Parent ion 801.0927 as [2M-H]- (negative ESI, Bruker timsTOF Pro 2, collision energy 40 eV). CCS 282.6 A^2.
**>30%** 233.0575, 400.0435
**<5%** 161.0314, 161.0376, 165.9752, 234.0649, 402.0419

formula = C18H15N3O4S2
smiles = C(=O)(Nc1ccc(C(=O)NCCC(=O)O)cc1)c1cnc(-c2ccsc2)s1
name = 3-({4-[2-(thiophen-3-yl)-1,3-thiazole-5-amido]phenyl}formamido)propanoic acid
